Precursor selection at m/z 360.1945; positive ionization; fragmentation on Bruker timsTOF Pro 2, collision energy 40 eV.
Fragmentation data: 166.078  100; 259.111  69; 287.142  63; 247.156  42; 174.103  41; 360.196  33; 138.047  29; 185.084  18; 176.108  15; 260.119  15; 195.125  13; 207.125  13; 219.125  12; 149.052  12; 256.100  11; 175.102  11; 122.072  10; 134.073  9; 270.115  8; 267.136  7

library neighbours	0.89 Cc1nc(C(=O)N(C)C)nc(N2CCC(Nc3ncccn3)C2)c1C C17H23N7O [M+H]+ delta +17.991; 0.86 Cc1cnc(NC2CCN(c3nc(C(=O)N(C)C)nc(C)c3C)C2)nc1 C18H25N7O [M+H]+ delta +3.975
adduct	[M+H]+
formula	C17H22FN7O
smiles	Cc1nc(C(=O)N(C)C)nc(N2CCC(Nc3ncc(F)cn3)C2)c1C
name	4-[(3R)-3-[(5-fluoropyrimidin-2-yl)amino]pyrrolidin-1-yl]-N,N,5,6-tetramethylpyrimidine-2-carboxamide
